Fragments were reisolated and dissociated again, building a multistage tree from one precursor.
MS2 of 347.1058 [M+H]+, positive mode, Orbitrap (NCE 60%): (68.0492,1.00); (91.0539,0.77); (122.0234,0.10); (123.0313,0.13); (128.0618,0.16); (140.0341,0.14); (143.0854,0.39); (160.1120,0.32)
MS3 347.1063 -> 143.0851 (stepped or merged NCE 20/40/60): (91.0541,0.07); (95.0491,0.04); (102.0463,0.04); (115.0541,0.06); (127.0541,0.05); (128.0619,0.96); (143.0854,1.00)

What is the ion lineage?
C17H19N2O4S+ -(C6H8N2O4S)-> C11H11+
Q: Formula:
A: C17H18N2O4S
Q: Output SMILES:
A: O=C(O)c1cncc(S(=O)(=O)N2CCC(Cc3ccccc3)C2)c1
